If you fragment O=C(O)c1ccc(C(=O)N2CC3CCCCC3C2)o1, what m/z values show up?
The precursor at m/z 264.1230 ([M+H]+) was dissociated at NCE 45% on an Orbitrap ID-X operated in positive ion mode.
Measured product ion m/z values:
minor (up to 5%): 55.054 [C4H7+]
intermediate (5 to 30%): 67.054 [C5H7+]; 81.070 [C6H9+]; 109.101 [C8H13+]; 156.029 [C6H6NO4+]; 168.029 [C7H6NO4+]; 264.123 [C14H18NO4+]
dominant (over 30%): 139.003 [C6H3O4+]
